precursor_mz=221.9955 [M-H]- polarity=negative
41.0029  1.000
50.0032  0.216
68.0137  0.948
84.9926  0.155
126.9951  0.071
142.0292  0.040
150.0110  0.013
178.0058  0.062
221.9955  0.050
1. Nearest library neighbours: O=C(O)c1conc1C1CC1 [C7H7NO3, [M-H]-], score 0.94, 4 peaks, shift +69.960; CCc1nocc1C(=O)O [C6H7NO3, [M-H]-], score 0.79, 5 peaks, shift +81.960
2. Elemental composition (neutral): C10H6ClNO3
3. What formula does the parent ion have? C10H5ClNO3-
4. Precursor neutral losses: CO2 (carbon dioxide) to 178.0058
5. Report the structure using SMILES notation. C(=O)(O)c1conc1-c1ccc(Cl)cc1
6. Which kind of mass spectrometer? Orbitrap ID-X
7. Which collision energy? stepped or merged NCE 15/20/60
